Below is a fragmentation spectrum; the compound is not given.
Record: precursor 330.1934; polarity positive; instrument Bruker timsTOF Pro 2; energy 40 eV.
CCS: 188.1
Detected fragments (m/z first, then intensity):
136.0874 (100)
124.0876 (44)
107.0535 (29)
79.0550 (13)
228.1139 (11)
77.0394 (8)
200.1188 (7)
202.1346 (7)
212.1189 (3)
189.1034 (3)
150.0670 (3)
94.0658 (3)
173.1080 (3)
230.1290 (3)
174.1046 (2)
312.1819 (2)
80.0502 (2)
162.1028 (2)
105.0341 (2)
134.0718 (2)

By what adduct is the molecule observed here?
[M+H]+
Which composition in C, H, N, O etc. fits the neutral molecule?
C17H23N5O2
Substructures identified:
alcohol, aniline nitrogen, pyrimidine
Give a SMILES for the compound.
Cc1cnc(NCC2CC(c3nc(C4CC4)no3)CC2O)nc1C
